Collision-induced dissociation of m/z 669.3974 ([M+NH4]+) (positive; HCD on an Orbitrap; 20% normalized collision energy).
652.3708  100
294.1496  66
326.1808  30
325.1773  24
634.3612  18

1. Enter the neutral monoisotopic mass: 651.3619
2. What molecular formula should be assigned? C34H53NO11
3. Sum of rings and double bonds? 9
4. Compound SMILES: c1cc(O)c2c3c1CC1N(CC=C)CCC34C(O2)C(OCCOCCOCCOCCOCCOCCOCCOC)CCC14O
5. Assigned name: Naloxegol
